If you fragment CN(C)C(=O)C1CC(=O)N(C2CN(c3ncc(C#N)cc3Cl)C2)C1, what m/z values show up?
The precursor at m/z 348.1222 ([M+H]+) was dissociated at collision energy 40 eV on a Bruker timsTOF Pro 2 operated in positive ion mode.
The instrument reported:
m/z 122.0607; 4 <C7H8NO+> / 128.0712; 4 <C6H10NO2+> / 136.9905; 4 <C6H2ClN2+> / 140.0710; 23 <C7H10NO2+> / 154.0868; 12 <C8H12NO2+> / 156.0558; 5 <C9H6N3+> / 166.0168; 19 <C7H5ClN3+> / 166.0870; 6 <C9H12NO2+> / 192.0328; 100 <C9H7ClN3+> / 204.0326; 18 <C10H7ClN3+> / 221.0599; 8 / 348.1233; 5 <C16H19ClN5O2+>.
